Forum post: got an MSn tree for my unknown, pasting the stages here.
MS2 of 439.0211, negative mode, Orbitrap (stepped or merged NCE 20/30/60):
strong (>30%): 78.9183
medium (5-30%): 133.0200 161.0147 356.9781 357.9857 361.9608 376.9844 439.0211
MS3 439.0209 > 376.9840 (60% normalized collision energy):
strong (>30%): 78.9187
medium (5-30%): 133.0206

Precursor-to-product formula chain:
C17H14BrF2N4O3- -(C2H6O2)-> C15H8BrF2N4O-
Q: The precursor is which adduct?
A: [M-H]-
Q: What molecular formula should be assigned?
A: C17H15BrF2N4O3
Q: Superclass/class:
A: Benzene and substituted derivatives / Benzoic acids and derivatives
Q: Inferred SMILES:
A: Cn1cnc2c(F)c(Nc3ccc(Br)cc3F)c(C(=O)NOCCO)cc21
Q: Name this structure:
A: Binimetinib
